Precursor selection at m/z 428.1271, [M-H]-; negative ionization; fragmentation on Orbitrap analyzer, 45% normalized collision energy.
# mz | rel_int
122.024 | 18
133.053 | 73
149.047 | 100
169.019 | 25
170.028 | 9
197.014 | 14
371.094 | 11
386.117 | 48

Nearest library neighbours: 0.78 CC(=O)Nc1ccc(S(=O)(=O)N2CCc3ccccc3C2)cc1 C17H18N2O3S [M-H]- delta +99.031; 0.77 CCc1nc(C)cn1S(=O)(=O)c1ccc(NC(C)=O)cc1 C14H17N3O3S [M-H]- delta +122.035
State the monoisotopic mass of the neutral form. 429.1358
What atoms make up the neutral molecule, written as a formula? C21H23N3O5S
Determine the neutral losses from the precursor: C2H2O (ketene) to 386.117
Output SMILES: COc1ccc2c(c1)C1(CCN(S(=O)(=O)c3ccc(NC(C)=O)cc3)C1)C(=O)N2C
Putative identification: N-[4-({5-METHOXY-1-METHYL-2-OXO-1,2-DIHYDROSPIRO[INDOLE-3,3'-PYRROLIDIN]-1'-YL}SULFONYL)PHENYL]ACETAMIDE
